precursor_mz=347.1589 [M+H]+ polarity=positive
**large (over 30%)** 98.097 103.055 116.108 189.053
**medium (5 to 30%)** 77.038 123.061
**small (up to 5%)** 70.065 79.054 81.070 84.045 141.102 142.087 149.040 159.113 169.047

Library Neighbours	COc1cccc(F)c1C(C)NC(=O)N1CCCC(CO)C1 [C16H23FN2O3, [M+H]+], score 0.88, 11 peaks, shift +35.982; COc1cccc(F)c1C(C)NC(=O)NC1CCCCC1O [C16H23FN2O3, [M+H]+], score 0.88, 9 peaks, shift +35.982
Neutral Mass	346.1504
Formula	C16H21F3N2O3
Diagnostic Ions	77.038 = phenyl
Smiles	C1(C)CN(C(=O)NC(C)c2ccc(OC(F)(F)F)cc2)CC(C)O1
Name	2,6-dimethyl-N-{1-[4-(trifluoromethoxy)phenyl]ethyl}morpholine-4-carboxamide
Instrument	Bruker timsTOF Pro 2
Collision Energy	40 eV
Ccs	182.9
